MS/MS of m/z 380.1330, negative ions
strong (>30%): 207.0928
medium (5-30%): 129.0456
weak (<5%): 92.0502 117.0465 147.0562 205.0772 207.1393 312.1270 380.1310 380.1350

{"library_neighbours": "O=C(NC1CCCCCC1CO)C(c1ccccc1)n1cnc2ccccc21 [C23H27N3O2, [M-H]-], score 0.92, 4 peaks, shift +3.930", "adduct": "[M-H]-", "neutral_mass": "381.1401", "formula": "C20H17F2N5O", "fragments": "207.0928 C14H11N2-; 129.0456 C8H5N2-", "groups": "amide, benzene ring, imidazole, pyrazole", "smiles": "Cn1ncc(NC(=O)C(c2ccccc2)n2cnc3ccccc32)c1C(F)F", "instrument": "Orbitrap ID-X", "collision_energy": "NCE 30%"}
